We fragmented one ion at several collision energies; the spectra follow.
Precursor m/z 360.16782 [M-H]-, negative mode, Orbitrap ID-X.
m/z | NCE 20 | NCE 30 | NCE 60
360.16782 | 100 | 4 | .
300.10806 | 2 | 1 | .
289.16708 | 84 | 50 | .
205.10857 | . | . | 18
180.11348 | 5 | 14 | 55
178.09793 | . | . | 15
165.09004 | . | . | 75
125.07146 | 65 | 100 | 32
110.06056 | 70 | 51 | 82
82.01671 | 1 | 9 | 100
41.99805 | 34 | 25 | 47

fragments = 205.10857 C10H13N4O-, 180.11348 C9H14N3O-, 178.09793 C9H12N3O-, 165.09004 C8H11N3O-, 125.07146 C6H9N2O-, 110.06056 C6H8NO-, 41.99805 CNO-
formula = C17H23N5O4
smiles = CC(C)c1cc(NC(=O)C(=O)Nc2cc(C3CCCOC3)nn2C)no1
